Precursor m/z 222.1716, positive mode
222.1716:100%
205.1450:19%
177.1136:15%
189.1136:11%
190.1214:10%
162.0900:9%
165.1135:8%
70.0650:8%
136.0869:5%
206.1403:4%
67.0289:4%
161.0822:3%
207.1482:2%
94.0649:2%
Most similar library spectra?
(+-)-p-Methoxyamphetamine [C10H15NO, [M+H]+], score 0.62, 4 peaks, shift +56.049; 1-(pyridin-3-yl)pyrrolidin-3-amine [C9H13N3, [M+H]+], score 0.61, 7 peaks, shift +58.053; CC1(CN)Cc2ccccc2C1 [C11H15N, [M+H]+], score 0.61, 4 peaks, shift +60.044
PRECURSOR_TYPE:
[M+H]+
Theoretical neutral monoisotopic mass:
221.1640
Formula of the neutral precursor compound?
C11H19N5
Diagnostic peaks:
70.0650 = pyrrolinium (proline/pyrrolidine immonium)
Any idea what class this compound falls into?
Organonitrogen compounds / Amines
2D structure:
CC(C)c1cc(N2CCC(N)C2)nc(N)n1
Instrument:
Orbitrap ID-X
Collision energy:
NCE 20/60 merged
